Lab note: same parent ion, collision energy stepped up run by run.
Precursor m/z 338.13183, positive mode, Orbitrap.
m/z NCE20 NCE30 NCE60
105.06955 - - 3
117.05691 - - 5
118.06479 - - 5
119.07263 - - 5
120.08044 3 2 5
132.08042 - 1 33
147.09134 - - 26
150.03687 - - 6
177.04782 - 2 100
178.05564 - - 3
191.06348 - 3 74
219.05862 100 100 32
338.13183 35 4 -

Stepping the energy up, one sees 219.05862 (C11H11N2OS+) lose its lead to 177.04782 (C9H9N2S+).
Adduct: [M+H]+
Fragments: 219.05862 C11H11N2OS+, 191.06348 C10H11N2S+, 177.04782 C9H9N2S+, 147.09134 C9H11N2+, 132.08042 C9H10N+
Formula: C19H19N3OS
Smiles: Cc1cc2nc(SCC(=O)N3CCc4ccccc43)[nH]c2cc1C
